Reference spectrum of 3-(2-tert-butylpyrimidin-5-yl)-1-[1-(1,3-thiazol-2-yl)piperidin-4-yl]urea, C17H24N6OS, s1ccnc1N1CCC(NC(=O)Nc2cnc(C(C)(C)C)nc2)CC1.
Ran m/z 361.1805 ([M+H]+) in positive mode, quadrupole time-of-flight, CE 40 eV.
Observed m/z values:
|peak|MZ|height|
|:---|:---|:---|
|1|113.017|10|
|2|137.072|3|
|3|139.033|2|
|4|152.119|3|
|5|163.075|9|
|6|167.065|13|
|7|178.098|100|
|8|184.091|4|
|9|210.070|5|
